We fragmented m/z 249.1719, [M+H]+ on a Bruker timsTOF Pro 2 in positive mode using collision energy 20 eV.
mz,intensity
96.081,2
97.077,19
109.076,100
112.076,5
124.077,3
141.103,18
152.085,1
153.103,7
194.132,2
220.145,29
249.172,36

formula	C13H20N4O
fragments	220.145 C12H18N3O+, 109.076 C6H9N2+, 97.077 C5H9N2+
smiles	Cc1n[nH]c(C)c1CNC(=O)C1C2CCNCC21
